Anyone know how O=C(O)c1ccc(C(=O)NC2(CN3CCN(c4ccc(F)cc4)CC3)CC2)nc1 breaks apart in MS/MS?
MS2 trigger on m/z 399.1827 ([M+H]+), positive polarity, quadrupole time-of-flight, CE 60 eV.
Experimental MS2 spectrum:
m_z: [78.034,94.029,122.024,138.072,140.035,149.035,150.019,191.045]
y: [0.05,0.04,1.00,0.07,0.08,0.03,0.10,0.06]
assignment: [null,null,"C6H4NO2+","C8H9FN+",null,null,"C7H4NO3+","C9H7N2O3+"]
CCS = 203.3
